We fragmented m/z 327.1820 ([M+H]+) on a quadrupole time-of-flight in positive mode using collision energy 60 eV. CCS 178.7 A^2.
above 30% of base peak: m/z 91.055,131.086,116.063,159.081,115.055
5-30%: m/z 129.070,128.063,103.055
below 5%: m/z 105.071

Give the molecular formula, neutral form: C18H22N4O2. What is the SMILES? Cc1ccc(C(=O)N2CCOCC2c2ncnn2C)c2c1CCC2. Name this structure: 3-(1-methyl-1H-1,2,4-triazol-5-yl)-4-(7-methyl-2,3-dihydro-1H-indene-4-carbonyl)morpholine.
